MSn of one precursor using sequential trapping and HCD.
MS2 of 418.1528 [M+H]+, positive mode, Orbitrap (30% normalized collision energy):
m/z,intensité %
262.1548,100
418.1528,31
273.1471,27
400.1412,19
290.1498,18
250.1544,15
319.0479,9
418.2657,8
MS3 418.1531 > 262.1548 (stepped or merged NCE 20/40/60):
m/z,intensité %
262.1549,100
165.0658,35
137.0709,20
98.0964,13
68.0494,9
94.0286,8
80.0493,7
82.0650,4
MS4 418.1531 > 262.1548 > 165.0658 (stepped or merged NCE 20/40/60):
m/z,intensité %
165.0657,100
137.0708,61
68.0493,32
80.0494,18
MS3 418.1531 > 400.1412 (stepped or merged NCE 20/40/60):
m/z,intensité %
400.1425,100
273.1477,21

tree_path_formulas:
C21H25ClN3O4+ -(C7H5ClO2)-> C14H20N3O2+ -(C6H11N)-> C8H9N2O2+
C21H25ClN3O4+ -(H2O)-> C21H23ClN3O3+
Which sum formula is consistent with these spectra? C21H24ClN3O4
Output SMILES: CC1CCN(C(=O)c2cc(NC(=O)COc3ccc(Cl)cc3)c(=O)n(C)c2)CC1
